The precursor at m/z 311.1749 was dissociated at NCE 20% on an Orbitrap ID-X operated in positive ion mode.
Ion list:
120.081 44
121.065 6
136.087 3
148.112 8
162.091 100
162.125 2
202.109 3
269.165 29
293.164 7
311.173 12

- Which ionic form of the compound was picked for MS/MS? [M+H]+
- Candidate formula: C19H22N2O2
- Please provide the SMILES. CC(=O)Nc1ccc(Cc2ccc(C)c(NC(C)=O)c2)cc1C
